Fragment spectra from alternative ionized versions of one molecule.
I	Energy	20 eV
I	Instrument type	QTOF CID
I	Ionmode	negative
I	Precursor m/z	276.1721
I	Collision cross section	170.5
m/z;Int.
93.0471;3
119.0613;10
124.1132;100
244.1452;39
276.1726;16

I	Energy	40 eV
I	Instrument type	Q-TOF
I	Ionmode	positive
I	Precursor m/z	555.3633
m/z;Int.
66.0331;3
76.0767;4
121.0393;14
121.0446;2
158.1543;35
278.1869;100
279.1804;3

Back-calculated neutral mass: 277.1794 from 276.1721 as [M-H]-; 277.1780 from 555.3633 as [2M+H]+.
{"formula": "C15H23N3O2", "fragments": "from the [M-H]- precursor, 244.1452 C14H18N3O-, 124.1132 C8H14N-, 119.0613 C7H7N2-", "smiles": "COCCN(C(=O)Nc1cccnc1)C1CCCC1C"}
